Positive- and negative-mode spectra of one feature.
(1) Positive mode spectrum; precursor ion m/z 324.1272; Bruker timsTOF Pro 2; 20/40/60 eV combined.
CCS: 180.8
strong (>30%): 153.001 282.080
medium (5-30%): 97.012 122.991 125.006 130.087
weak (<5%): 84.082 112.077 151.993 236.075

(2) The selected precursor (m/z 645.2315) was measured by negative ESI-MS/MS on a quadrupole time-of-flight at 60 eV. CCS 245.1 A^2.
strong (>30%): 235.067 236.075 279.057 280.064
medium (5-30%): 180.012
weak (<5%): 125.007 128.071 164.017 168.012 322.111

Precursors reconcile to 323.1199 from 324.1272 as [M+H]+; 323.1194 from 645.2315 as [2M-H]-.
Give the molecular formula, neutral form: C16H21NO4S. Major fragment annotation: from the [M+H]+ precursor, 282.080 C13H16NO4S+, 153.001 C7H5O2S+, 130.087 C6H12NO2+, 125.006 C6H5OS+, 122.991 C6H3OS+. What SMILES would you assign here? CC(C)S(=O)c1ccc(C(=O)N2CCC(C)(C(=O)O)C2)cc1. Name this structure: 3-methyl-1-[4-(propane-2-sulfinyl)benzoyl]pyrrolidine-3-carboxylic acid.
